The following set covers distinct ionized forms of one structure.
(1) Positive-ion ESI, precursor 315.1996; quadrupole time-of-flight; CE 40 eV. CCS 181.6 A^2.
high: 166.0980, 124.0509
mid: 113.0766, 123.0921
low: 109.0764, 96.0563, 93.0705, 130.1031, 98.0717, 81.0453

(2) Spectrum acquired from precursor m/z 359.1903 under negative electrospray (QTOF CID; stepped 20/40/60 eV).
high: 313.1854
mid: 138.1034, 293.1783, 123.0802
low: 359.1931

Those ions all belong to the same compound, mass 314.1923 from 315.1996 as [M+H]+, 314.1921 from 359.1903 as [M+HCOO]-.
Formula: C15H24F2N4O
Fragments: from the [M+H]+ precursor, 166.0980 C8H12N3O+, 124.0509 C5H6N3O+, 123.0921 C7H11N2+, 113.0766 C7H10F+, 109.0764 C6H9N2+
Smiles: C(CNC(=O)Nc1cn(C)nc1C(C)C)C1CCC(F)(F)C1
Name: 1-[2-(3,3-difluorocyclopentyl)ethyl]-3-[1-methyl-3-(propan-2-yl)-1H-pyrazol-4-yl]urea
